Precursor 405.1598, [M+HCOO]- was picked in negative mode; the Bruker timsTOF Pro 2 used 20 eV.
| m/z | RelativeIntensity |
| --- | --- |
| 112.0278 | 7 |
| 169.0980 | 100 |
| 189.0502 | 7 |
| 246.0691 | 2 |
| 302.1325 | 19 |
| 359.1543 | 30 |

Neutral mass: 360.1620
Which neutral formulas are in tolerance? C18H24N4O2S (-1.1 ppm), C15H31ClFO4P (-4.6 ppm), C16H23F3N4S (+5.7 ppm), C20H22F2N2O2 (-9.3 ppm), C15H27F3O4S (+9.4 ppm); 75 CHNOPSFCl formulas within 10 ppm
Elemental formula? C18H24N4O2S
SMILES: CNC(=O)CN(CC(C)C)C(=O)c1cccc(-n2ccnc2SC)c1
What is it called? N-methyl-2-[N-(2-methylpropyl)-1-{3-[2-(methylsulfanyl)-1H-imidazol-1-yl]phenyl}formamido]acetamide
